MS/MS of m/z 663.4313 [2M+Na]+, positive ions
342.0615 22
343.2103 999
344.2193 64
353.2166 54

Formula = C17H28N4O2
Precursor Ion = C34H56N8NaO4+
Instrument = Bruker timsTOF Pro 2
Collision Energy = 60 eV
Ccs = 266.6
